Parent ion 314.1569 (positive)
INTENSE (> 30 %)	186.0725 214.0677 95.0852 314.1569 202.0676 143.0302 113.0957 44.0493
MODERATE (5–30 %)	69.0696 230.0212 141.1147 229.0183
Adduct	[M+H]+
Neutral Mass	313.1489
Formula	C16H21F2NO3
Fragments	214.0677 C10H10F2NO2+, 202.0676 C9H10F2NO2+, 186.0725 C9H10F2NO+, 143.0302 C7H5F2O+, 113.0957 C7H13O+, 95.0852 C7H11+, 69.0696 C5H9+, 44.0493 C2H6N+
Smiles	CN(CC1(C)CCOCC1)C(=O)COc1ccc(F)c(F)c1
Name	2-(3,4-difluorophenoxy)-N-methyl-N-[(4-methyloxan-4-yl)methyl]acetamide
Instrument	Orbitrap ID-X
Collision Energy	30% (normalized)
